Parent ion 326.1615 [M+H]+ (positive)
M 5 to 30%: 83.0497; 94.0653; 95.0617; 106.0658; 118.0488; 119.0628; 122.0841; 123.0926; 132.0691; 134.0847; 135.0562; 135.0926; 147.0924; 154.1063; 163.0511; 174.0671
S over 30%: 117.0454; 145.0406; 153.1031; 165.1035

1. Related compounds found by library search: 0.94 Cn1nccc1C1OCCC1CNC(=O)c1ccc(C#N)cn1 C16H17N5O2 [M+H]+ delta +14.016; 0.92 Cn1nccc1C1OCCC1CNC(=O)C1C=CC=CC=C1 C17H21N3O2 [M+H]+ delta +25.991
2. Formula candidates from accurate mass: C17H19N5O2 (+1.1 ppm), C13H24FNO7 (+1.7 ppm), C12H19F4N5O (+5.1 ppm), C17H24FNO2S (+9.4 ppm); 30 CHNOPSFCl formulas within 10 ppm
3. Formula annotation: C17H19N5O2
4. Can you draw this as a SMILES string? Cc1nc(C(=O)NCC2CCOC2c2ccnn2C)ccc1C#N
5. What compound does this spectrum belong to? 5-cyano-6-methyl-N-{[(2R,3S)-2-(1-methyl-1H-pyrazol-5-yl)oxolan-3-yl]methyl}pyridine-2-carboxamide
6. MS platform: Bruker timsTOF Pro 2
7. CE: 40 eV
8. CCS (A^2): 183.3
